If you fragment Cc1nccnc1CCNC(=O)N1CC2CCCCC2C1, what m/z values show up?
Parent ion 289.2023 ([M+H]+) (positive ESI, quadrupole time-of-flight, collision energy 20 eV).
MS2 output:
mz	109.1017	121.0766	126.1283	152.1073	164.0823	169.1345	289.2030
Relative intensity	0.02	0.06	0.83	0.10	1.00	0.02	0.51
label	C8H13+	C7H9N2+	C8H16N+	C9H14NO+	C8H10N3O+	C9H17N2O+	C16H25N4O+
Collision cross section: 174.2
